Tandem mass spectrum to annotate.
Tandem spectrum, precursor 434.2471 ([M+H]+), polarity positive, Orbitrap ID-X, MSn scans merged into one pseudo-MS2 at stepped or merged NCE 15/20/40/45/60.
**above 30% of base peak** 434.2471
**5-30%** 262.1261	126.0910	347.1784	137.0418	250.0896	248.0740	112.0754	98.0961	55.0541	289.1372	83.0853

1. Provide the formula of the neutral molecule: C23H35N3O3S
2. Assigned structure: O=C(NCCCN1CCOCC1)C1CCc2sc(C(=O)N3CCCCCC3)cc2C1
3. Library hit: 2-(AZEPANE-1-CARBONYL)-N-[3-(MORPHOLIN-4-YL)PROPYL]-4,5,6,7-TETRAHYDRO-1-BENZOTHIOPHENE-5-CARBOXAMIDE
